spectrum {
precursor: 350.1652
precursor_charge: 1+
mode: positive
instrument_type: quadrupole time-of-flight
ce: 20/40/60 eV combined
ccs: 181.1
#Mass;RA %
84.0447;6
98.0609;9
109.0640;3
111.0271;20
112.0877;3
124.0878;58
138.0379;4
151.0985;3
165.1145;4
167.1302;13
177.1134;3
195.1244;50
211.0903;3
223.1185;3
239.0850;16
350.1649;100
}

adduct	[M+H]+
formula	C16H23N5O2S
smiles	CCc1n[nH]c(C2CN(CC(=O)NCCc3ccsc3)CCO2)n1
